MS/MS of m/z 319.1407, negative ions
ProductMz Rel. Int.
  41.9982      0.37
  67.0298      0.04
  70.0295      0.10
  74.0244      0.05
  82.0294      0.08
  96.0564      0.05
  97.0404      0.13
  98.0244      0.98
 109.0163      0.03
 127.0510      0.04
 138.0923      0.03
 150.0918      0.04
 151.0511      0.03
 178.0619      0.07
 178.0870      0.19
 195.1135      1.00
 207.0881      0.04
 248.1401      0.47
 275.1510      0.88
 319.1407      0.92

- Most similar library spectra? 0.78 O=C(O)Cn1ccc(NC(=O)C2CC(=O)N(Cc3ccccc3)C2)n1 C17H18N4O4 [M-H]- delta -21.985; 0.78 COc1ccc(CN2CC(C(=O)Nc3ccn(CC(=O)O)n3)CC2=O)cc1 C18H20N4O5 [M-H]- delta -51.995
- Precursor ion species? [M-H]-
- Neutral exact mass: 320.1485
- Formula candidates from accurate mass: C15H28O3S2 (0.0 ppm), C15H20N4O4 (-1.5 ppm), C10H23F3N4O2S (-4.4 ppm), C14H23F2N2O2P (+4.5 ppm); 15 CHNOPSFCl formulas within 5 ppm
- State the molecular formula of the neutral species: C15H20N4O4
- Assigned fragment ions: 275.1510 C14H19N4O2-; 195.1135 C10H15N2O2-; 98.0244 C4H4NO2-
- Are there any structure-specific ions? 41.9982 = cyanate
- Give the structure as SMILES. O=C(O)Cn1cc(NC(=O)C2CC(=O)N(C3CCCC3)C2)cn1
- Instrument: Orbitrap ID-X
- Energy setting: merged NCE 20/30/60
